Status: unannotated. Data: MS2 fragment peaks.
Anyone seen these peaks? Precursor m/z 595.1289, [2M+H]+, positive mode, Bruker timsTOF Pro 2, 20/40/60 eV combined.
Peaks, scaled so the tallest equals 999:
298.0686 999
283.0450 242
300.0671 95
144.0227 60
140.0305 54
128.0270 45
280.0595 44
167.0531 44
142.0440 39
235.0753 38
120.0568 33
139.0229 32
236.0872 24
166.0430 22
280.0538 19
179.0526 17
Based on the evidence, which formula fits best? C12H15N3O2S2. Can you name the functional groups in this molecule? thioether, benzene ring. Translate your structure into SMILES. CSc1ccc(OCCn2cnnc2S(C)=O)cc1.
